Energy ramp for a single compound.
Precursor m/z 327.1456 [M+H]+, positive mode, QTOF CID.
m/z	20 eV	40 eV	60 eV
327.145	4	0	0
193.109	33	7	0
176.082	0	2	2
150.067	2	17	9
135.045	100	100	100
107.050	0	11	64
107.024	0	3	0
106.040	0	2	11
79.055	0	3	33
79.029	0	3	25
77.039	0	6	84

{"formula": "C17H18N4O3", "smiles": "Cc1ccc(C(=O)N2CCN(C(=O)c3cnccn3)CC2)c(O)c1"}
